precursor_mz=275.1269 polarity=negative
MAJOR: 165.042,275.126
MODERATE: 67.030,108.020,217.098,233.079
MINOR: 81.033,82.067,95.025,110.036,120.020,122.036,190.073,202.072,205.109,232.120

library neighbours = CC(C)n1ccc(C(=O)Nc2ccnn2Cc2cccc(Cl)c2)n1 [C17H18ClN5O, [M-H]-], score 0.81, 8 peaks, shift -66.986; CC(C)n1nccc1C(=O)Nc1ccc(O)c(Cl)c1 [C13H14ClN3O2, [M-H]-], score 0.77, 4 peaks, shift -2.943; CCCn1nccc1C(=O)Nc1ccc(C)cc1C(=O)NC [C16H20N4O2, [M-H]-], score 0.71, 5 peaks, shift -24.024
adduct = [M-H]-
neutral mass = 276.1335
formula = C12H16N6O2
precursor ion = C12H15N6O2-
fragments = 233.079 C9H9N6O2-, 165.042 C6H5N4O2-, 67.030 C3H3N2-
name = N-[1-(carbamoylmethyl)-1H-pyrazol-4-yl]-1-(propan-2-yl)-1H-pyrazole-5-carboxamide
smiles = CC(C)n1nccc1C(=O)Nc1cnn(CC(N)=O)c1
instrument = Bruker timsTOF Pro 2
collision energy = stepped 20/40/60 eV
ccs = 169.0
